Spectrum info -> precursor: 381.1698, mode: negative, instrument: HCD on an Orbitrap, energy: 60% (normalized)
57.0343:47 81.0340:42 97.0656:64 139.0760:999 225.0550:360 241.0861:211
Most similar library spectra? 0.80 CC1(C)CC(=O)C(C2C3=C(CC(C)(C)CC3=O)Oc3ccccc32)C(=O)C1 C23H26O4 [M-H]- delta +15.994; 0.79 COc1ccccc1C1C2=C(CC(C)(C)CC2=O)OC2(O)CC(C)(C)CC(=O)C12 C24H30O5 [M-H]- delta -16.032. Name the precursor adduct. [M-H]-. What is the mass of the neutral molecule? 382.1780. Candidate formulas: C16H29ClF2N4S (+0.3 ppm), C23H26O5 (-2.5 ppm), C12H27F4N4O3P (+3.6 ppm), C10H25F3N6O6 (-4.4 ppm), C14H20F2N10O (-4.9 ppm); 45 CHNOPSFCl formulas within 5 ppm. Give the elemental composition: C23H26O5. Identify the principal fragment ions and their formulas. 241.0861 C15H13O3-; 225.0550 C14H9O3-; 139.0760 C8H11O2-; 97.0656 C6H9O-; 57.0343 C3H5O-. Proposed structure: CC1(C)CC(=O)C2=C(C1)OC1=C(C(=O)CC(C)(C)C1)C2c1ccc(O)cc1O.
